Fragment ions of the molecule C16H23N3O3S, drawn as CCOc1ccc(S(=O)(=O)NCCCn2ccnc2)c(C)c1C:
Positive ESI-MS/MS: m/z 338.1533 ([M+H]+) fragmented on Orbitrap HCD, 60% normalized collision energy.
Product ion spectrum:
69.0443 22, 79.0539 12, 91.0538 20
93.0695 34, 105.0695 72, 116.0617 7
119.0853 10, 120.0566 9, 121.1008 100
123.0800 18, 131.0852 26, 133.0759 11
134.0723 17, 137.0594 22, 149.0958 42
165.0906 20, 167.1062 9, 213.0580 23
